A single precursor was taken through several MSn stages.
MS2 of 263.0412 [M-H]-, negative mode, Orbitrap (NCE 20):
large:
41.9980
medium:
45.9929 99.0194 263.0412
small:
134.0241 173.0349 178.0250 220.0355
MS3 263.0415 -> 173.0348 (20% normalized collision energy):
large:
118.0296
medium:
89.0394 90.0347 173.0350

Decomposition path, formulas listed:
C10H7N4O5- -(CH2N2O3)-> C9H5N2O2-
{"formula": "C10H8N4O5", "smiles": "O=C1CN(N=CC=Cc2ccc([N+](=O)[O-])o2)C(=O)N1", "name": "Furagin"}
